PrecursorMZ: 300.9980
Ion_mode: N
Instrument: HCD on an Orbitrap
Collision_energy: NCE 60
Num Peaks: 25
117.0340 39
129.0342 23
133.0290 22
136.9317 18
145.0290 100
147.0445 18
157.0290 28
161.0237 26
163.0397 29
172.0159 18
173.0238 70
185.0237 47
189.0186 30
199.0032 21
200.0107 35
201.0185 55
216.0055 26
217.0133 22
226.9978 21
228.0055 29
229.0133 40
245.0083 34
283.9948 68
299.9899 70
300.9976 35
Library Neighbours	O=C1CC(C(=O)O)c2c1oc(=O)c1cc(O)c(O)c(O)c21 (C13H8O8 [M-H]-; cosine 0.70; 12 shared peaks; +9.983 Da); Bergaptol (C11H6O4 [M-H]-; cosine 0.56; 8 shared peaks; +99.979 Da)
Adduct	[M-H]-
Formula	C14H6O8
Class	Phenylpropanoids and polyketides > Tannins > Hydrolyzable tannins
Np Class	Shikimates and Phenylpropanoids / Phenolic acids (C6-C1) / Gallotannins
Smiles	c12cc(O)c(O)c3oc(=O)c4cc(O)c(O)c(oc1=O)c4c32
Name	ellagic acid
Reported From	Punica granatum, Rubus idaeus and others
